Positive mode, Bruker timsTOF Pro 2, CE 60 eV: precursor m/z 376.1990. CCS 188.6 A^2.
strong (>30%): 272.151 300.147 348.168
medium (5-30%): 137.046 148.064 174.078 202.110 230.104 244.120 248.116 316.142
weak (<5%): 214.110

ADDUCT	[M+H]+
NEUTRAL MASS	375.1907
FORMULA	C18H25N5O4
RDBE	9
GROUPS	ester, alcohol, aniline nitrogen, piperidine, imidazole, pyrimidine
SMILES	CCOC(=O)C1CCCN(c2ncnc3c2ncn3CC2(CO)COC2)C1
